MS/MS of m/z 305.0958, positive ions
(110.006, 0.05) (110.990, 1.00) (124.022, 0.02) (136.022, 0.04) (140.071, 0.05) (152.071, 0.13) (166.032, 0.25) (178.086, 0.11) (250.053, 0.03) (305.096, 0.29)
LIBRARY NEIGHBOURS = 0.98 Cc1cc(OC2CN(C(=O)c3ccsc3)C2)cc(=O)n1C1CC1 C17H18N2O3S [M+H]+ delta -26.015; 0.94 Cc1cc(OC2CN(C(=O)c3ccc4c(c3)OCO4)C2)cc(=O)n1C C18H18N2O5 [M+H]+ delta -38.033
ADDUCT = [M+H]+
CANDIDATE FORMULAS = C15H16N2O3S (+1.2 ppm), C13H18FO5P (+3.1 ppm), C11H20F3O2PS (+3.8 ppm), C10H17ClN6OS (+4.0 ppm), C20H13FO2 (-4.7 ppm); 31 CHNOPSFCl formulas within 5 ppm
FORMULA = C15H16N2O3S
GROUPS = amide; pyridine; thiophene
SMILES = Cc1cc(OC2CN(C(=O)c3cccs3)C2)cc(=O)n1C
INSTRUMENT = Orbitrap ID-X
COLLISION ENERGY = merged NCE 20/30/60
